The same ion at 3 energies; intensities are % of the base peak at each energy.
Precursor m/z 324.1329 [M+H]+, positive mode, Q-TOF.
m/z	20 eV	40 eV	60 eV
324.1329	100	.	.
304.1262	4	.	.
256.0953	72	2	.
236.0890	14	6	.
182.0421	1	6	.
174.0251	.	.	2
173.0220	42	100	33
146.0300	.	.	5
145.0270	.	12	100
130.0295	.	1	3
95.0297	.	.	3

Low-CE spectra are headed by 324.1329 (C16H17F3N3O+); high-CE spectra are headed by 145.0270 (C7H4F3+).
Q: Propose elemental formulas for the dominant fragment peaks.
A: 256.0953 C13H13F3NO+, 236.0890 C13H12F2NO+, 173.0220 C8H4F3O+, 145.0270 C7H4F3+
Q: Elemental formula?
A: C16H16F3N3O
Q: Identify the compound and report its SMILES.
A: O=C(c1ccccc1C(F)(F)F)N1CCCC(n2cccn2)C1
